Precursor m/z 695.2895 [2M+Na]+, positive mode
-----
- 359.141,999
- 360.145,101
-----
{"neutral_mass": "336.1508", "formula": "C17H24N2O3S", "precursor_ion": "C34H48N4NaO6S2+", "instrument": "Bruker timsTOF Pro 2", "collision_energy": "40 eV", "ccs": "266.3"}
